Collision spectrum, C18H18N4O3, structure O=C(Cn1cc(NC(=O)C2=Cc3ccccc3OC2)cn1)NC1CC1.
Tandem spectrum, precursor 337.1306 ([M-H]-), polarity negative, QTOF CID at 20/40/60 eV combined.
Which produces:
High (30-100%): 337.1314 [C18H17N4O3-],131.0506 [C9H7O-] | Mid (5-30%): 209.0723 [C13H9N2O-],205.0729 [C9H9N4O2-],130.0429 [C7H4N3-],103.0552 [C8H7-] | Low (0-5%): 254.0940 [C14H12N3O2-],239.0698,236.0826 [C14H10N3O-],122.0365 [C5H4N3O-],107.0126
Collision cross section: 188.4
